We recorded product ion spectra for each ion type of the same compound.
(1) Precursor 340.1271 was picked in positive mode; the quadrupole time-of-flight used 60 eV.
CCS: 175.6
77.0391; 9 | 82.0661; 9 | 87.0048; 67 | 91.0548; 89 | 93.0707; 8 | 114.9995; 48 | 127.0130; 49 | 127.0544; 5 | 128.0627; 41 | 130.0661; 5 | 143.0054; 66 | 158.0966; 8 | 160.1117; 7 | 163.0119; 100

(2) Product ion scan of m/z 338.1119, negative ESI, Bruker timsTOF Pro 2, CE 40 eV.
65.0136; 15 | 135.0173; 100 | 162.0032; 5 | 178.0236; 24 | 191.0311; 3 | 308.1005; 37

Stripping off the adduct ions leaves 339.1198 from 340.1271 as [M+H]+; 339.1192 from 338.1119 as [M-H]-.
Formula: C16H16F3N3O2
Fragments: from the [M-H]- precursor, 308.1005 C15H13F3N3O-; 178.0236 C5H3F3N3O-; 162.0032 C5HF3N2O-; 135.0173 C4H2F3N2-; 65.0136 C3HN2-
Smiles: O=C(c1cc(C(F)(F)F)n[nH]1)N1CCC(CO)(c2ccccc2)C1
